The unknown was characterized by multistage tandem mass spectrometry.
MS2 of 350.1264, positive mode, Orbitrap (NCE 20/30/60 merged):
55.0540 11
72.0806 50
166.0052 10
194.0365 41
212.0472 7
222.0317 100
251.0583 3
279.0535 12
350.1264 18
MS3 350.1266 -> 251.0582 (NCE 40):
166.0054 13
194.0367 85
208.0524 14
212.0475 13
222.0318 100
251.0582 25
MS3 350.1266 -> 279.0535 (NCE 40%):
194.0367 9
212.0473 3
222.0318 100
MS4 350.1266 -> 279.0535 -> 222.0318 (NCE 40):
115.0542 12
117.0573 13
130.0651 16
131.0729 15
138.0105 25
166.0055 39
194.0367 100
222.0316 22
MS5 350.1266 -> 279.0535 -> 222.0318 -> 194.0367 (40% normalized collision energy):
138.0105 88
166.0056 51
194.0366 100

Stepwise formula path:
C17H21ClN3O3+ -(C5H9NO)-> C12H12ClN2O2+
C17H21ClN3O3+ -(C4H9N)-> C13H12ClN2O3+ -(C2H3NO)-> C11H9ClNO2+ -(CO)-> C10H9ClNO+
{"adduct": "[M+H]+", "formula": "C17H20ClN3O3", "smiles": "CC1(C)CNC(=O)CN1C(=O)c1cc(N2CCCC2=O)ccc1Cl", "name": "4-[2-chloro-5-(2-oxopyrrolidin-1-yl)benzoyl]-5,5-dimethylpiperazin-2-one"}
